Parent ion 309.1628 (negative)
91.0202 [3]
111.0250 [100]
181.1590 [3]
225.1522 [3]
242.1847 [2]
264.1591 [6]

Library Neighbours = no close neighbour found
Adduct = [M-H]-
Neutral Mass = 310.1693
Formula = C16H23FN2O3
Smiles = CCC(CNC(=O)N1CCCC(O)C1)Oc1ccccc1F
Instrument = Bruker timsTOF Pro 2
Collision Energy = 20/40/60 eV combined
Ccs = 175.3
